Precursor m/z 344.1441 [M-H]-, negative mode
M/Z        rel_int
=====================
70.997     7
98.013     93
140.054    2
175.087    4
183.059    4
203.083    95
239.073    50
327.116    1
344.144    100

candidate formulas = C10H25ClFN7OS (0.0 ppm), C18H23N3O2S (+0.8 ppm), C13H26F2NO5P (-0.8 ppm), C12H25F2N3O4S (-5.8 ppm), C15H24ClF4NO (+9.0 ppm); 57 CHNOPSFCl formulas within 10 ppm
formula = C18H23N3O2S
fragments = 239.073 C10H13N3O2S-; 203.083 C11H11N2O2-; 183.059 C8H11N2OS-; 175.087 C10H11N2O-; 98.013 C3H2N2O2-
smiles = CCCc1nc(C)c(C(=O)NC(C(N)=O)C(C)c2ccccc2)s1
name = 2-[(4-methyl-2-propyl-1,3-thiazol-5-yl)formamido]-3-phenylbutanamide
instrument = Bruker timsTOF Pro 2
collision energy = stepped 20/40/60 eV
ccs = 188.4
